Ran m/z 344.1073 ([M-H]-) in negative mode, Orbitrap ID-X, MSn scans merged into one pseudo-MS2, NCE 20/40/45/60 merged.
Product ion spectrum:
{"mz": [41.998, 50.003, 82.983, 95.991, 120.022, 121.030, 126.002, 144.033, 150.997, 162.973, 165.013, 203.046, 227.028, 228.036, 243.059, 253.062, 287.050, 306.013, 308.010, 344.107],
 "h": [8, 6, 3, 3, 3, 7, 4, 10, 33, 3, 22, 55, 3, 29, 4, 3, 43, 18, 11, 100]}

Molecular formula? C17H19N3O3S. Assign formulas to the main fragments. 287.050 C14H11N2O3S-, 243.059 C13H11N2OS-, 228.036 C12H8N2OS-, 165.013 C7H5N2OS-, 150.997 C6H3N2OS-, 121.030 C7H5O2-, 120.022 C7H4O2-, 41.998 CNO-. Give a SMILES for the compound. c1cc(C(=O)OC)ccc1C(=O)Nc1nc2c(s1)CN(CC)CC2. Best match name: METHYL 4-({5-ETHYL-4H,5H,6H,7H-[1,3]THIAZOLO[5,4-C]PYRIDIN-2-YL}CARBAMOYL)BENZOATE.
